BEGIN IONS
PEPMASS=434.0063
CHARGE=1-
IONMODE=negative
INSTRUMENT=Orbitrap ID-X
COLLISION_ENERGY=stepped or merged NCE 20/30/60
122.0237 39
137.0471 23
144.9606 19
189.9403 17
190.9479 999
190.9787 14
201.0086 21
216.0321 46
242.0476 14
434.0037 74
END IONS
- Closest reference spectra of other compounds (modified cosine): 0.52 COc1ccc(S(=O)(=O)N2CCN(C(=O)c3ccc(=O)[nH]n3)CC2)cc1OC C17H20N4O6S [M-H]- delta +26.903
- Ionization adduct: [M-H]-
- Mass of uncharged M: 435.0133
- So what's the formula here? C17H19Cl2NO4S2
- Translate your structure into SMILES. COc1ccc(S(=O)(=O)NCCSCc2ccc(Cl)cc2Cl)cc1OC
